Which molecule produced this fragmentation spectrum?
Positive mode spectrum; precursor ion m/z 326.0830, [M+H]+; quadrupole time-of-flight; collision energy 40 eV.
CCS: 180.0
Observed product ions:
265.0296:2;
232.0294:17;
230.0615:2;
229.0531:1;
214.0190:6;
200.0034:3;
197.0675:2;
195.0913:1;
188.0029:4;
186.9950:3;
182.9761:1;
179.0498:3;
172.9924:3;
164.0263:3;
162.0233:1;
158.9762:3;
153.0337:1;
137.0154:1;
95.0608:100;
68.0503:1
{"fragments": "232.0294 C10H12Cl2NO+, 214.0190 C10H10Cl2N+, 200.0034 C9H8Cl2N+, 188.0029 C8H8Cl2N+, 164.0263 C9H7ClN+, 95.0608 C5H7N2+", "formula": "C15H17Cl2N3O", "rdbe": "8", "groups": "tertiary amine; benzene ring; morpholine; pyrazole; aryl chloride", "smiles": "c1[nH]nc(CN2CCOC(c3ccc(Cl)c(Cl)c3)C2)c1C"}
